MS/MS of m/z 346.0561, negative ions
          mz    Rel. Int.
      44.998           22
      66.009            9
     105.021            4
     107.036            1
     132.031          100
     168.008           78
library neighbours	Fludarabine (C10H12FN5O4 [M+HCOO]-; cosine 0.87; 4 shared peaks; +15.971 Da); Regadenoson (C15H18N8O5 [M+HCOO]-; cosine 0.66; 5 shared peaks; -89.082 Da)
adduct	[M+HCOO]-
candidate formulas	C10H12ClN5O4 (+0.4 ppm), C11H15F4NS2 (-1.0 ppm), C14H6F3N5 (+1.2 ppm); 22 CHNOPSFCl formulas within 5 ppm
formula	C10H12ClN5O4
class	Purine nucleosides
name	2-Chloroadenosine
smiles	Nc1nc(Cl)nc2c1ncn2C1OC(CO)C(O)C1O
reported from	Ophiocordyceps sinensis
instrument	Orbitrap ID-X
collision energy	NCE 60%
